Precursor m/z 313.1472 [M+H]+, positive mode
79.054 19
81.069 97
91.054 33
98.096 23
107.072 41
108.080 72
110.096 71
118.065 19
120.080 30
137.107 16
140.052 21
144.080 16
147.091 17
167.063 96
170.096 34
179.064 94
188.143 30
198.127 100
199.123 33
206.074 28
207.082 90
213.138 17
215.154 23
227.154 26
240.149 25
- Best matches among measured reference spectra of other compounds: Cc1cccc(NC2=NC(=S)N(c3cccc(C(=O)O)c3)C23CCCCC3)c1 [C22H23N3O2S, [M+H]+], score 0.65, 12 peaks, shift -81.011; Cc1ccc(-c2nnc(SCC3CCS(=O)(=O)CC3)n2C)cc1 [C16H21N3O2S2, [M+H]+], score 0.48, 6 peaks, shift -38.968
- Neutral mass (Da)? 312.1409
- Identify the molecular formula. C17H20N4S
- Annotated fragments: 207.082 C10H13N3S+; 198.127 C14H16N+; 179.064 C9H11N2S+; 167.063 C8H11N2S+; 110.096 C7H12N+; 108.080 C7H10N+; 107.072 C7H9N+; 81.069 C6H9+
- Which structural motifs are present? aniline nitrogen; nitrile; benzene ring
- Annotated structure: Cc1cccc(NC2=NC(=S)N(CC#N)C23CCCCC3)c1
- Name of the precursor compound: {4-[(3-methylphenyl)imino]-2-thioxo-1,3-diazaspiro[4.5]dec-1-yl}acetonitrile
- Instrument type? Orbitrap ID-X
- CE: 60% (normalized)
